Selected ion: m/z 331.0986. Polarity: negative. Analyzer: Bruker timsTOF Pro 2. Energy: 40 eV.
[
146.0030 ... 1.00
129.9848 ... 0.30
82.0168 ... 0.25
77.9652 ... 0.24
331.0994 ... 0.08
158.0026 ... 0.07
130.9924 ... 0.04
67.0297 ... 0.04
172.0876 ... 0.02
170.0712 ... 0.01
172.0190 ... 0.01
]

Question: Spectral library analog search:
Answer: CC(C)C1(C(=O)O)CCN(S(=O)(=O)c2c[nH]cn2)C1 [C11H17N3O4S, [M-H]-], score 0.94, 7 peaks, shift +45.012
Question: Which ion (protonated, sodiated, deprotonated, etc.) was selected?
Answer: [M-H]-
Question: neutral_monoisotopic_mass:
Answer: 332.1055
Question: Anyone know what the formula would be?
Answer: C14H16N6O2S
Question: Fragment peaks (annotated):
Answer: 158.0026 C4H4N3O2S-; 146.0030 C3H4N3O2S-; 130.9924 C3H3N2O2S-; 77.9652 NO2S-; 67.0297 C3H3N2-
Question: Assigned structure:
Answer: c1(S(=O)(=O)N2CCCC(c3nnc4ccccn34)C2)c[nH]cn1
